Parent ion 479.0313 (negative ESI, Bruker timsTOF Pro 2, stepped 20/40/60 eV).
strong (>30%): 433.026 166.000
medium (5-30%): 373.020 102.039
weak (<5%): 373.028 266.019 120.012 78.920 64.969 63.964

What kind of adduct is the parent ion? [M+HCOO]-
Deduce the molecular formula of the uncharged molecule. C16H23BrN2O3S2
Exercise: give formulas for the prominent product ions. 433.026 C16H22BrN2O3S2-; 166.000 C4H8NO2S2-; 102.039 C4H8NS-
What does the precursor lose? CH2O2 (formic acid from the adduct) to 433.026
Note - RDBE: 6
Q: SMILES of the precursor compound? CC(C)(C(=O)NCCS(=O)(=O)N1CCSCC1)c1cccc(Br)c1
What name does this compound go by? 2-(3-bromophenyl)-2-methyl-N-[2-(thiomorpholine-4-sulfonyl)ethyl]propanamide
